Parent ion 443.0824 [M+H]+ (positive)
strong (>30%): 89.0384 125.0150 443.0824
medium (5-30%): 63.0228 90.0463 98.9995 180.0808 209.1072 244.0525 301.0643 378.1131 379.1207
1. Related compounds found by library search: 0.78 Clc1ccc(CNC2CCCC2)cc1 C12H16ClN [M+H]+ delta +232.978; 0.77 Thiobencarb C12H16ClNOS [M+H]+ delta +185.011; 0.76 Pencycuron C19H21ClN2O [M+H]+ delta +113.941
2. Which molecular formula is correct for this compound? C22H19ClN2O4S
3. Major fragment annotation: 301.0643 C15H13N2O3S+, 180.0808 C13H10N+, 125.0150 C7H6Cl+, 90.0463 C7H6+, 89.0384 C7H5+
4. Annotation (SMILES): Cc1ccc2c(c1)N(C)C(=O)c1cc(NS(=O)(=O)Cc3ccccc3Cl)ccc1O2
5. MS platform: Orbitrap ID-X, MSn scans merged into one pseudo-MS2
6. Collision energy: NCE 20/30/40/60 merged
